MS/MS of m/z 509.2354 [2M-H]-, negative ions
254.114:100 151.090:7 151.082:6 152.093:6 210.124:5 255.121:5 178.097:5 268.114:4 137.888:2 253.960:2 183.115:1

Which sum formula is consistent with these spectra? C11H17N3O4. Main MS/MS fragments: 254.114 C11H16N3O4-; 210.124 C10H16N3O2-; 178.097 C9H12N3O-. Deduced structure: COCCC(=O)Nc1cnn(C(C)(C)C(=O)O)c1. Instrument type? Bruker timsTOF Pro 2. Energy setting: 20/40/60 eV combined. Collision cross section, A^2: 213.9.
